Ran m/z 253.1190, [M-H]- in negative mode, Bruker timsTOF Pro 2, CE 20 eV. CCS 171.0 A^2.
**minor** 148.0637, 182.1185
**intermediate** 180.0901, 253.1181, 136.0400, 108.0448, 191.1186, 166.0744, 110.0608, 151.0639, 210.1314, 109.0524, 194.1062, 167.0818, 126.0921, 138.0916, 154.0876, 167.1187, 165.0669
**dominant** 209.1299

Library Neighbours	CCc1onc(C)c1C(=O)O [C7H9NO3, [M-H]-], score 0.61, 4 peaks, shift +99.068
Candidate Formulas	C12H18N2O4 (-1.5 ppm), C13H19FN2S (+3.9 ppm), C15H17F3 (-7.7 ppm), C10H23O5P (-8.0 ppm); 16 CHNOPSFCl formulas within 10 ppm
Formula	C12H18N2O4
Smiles	CCCN(CC(=O)O)C(=O)c1c(CC)noc1C
